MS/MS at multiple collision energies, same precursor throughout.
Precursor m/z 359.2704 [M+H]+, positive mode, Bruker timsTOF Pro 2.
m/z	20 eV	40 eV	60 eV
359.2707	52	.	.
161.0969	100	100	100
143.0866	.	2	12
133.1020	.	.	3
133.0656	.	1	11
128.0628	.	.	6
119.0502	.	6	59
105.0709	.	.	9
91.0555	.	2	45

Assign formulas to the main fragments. 161.0969 C11H13O+, 143.0866 C11H11+, 133.0656 C9H9O+, 119.0502 C8H7O+, 91.0555 C7H7+. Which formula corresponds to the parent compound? C22H34N2O2. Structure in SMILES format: CC(C)C(C)NC(=O)C1CCN(Cc2ccc3c(c2)CC(C)(C)O3)CC1.
